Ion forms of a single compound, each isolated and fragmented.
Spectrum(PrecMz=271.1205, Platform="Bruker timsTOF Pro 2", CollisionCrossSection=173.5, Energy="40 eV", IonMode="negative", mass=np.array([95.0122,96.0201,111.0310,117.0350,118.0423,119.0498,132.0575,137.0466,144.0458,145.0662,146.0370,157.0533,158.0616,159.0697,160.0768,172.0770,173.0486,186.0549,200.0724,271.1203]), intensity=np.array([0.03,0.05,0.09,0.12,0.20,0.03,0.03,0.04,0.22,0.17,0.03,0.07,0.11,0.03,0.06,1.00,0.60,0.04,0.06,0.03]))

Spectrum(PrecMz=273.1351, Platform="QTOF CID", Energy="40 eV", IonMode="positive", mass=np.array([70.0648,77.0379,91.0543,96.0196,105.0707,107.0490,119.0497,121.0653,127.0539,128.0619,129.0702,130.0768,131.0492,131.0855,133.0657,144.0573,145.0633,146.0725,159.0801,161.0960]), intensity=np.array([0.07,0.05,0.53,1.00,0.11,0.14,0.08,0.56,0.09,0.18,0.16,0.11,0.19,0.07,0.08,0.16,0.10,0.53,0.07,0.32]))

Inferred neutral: 272.1278 from 271.1205 as [M-H]-, 272.1278 from 273.1351 as [M+H]+
formula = C14H16N4O2
fragments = from the [M+H]+ precursor, 161.0960 C11H13O+, 131.0492 C9H7O+, 121.0653 C8H9O+, 96.0196 C3H2N3O+, 91.0543 C7H7+
smiles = COc1ccc(C2CCN(C(=O)c3cn[nH]n3)C2)cc1
